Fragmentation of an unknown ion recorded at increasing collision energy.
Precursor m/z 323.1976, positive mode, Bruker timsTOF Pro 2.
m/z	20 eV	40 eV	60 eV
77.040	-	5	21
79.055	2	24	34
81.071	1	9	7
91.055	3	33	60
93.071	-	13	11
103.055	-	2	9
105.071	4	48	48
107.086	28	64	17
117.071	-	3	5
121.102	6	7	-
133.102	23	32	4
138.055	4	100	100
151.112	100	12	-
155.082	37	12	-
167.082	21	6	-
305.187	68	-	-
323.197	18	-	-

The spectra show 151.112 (C10H15O+) as the strongest signal at low energy, with 138.055 (C7H8NO2+) taking its place at high energy.
{"adduct": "[M+H]+", "fragments": "305.187 C17H25N2O3+; 167.082 C8H11N2O2+; 155.082 C7H11N2O2+; 151.112 C10H15O+; 138.055 C7H8NO2+; 133.102 C10H13+; 107.086 C8H11+; 105.071 C8H9+", "formula": "C17H26N2O4", "smiles": "CC(C)c1cc(C(=O)NCC2CCC3(CCOCC3)C2O)no1"}
